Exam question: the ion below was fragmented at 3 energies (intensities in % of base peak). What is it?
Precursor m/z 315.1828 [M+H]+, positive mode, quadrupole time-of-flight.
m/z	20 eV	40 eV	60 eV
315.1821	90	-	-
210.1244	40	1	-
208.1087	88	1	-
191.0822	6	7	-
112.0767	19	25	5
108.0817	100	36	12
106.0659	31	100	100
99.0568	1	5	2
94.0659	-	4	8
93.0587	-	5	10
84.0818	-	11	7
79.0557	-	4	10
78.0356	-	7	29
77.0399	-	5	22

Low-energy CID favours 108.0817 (C7H10N+), whereas high-energy CID favours 106.0659 (C7H8N+).
Fragments: 210.1244 C10H16N3O2+; 208.1087 C10H14N3O2+; 112.0767 C6H10NO+; 108.0817 C7H10N+; 106.0659 C7H8N+; 84.0818 C5H10N+; 79.0557 C6H7+; 78.0356 C5H4N+
Formula: C17H22N4O2
Smiles: Cc1cc(NC(=O)C2CCN(C(C)c3cccnc3)CC2)no1
Name: N-(5-methyl-1,2-oxazol-3-yl)-1-[1-(pyridin-3-yl)ethyl]piperidine-4-carboxamide
